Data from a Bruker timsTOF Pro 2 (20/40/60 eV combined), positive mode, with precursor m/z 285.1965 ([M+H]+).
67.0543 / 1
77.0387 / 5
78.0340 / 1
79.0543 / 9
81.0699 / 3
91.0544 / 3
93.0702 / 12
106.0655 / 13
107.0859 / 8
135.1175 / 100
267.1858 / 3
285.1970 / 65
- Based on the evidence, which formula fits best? C18H24N2O
- Give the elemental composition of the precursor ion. C18H25N2O+
- Structure, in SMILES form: CC(NC(=O)C12CC3CC(CC(C3)C1)C2)c1ccccn1
